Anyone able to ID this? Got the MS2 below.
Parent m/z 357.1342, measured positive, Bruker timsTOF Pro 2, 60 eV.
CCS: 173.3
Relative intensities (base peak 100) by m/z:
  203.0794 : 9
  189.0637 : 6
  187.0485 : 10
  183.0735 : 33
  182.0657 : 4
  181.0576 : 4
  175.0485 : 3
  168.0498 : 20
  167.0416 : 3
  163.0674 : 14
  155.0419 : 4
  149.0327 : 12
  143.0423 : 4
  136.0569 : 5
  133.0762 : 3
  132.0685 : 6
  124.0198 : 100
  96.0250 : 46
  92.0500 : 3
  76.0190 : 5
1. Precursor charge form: [M+H]+
2. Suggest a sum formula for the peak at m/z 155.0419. C7H5F2N2+
3. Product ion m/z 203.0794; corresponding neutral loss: C7H7FN2O
4. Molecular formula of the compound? C16H16F4N4O
5. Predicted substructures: amide, pyridine, imidazole, trifluoromethyl, aryl fluoride
6. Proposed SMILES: CN(CC1CCc2nc(C(F)(F)F)cn2C1)C(=O)c1ccncc1F
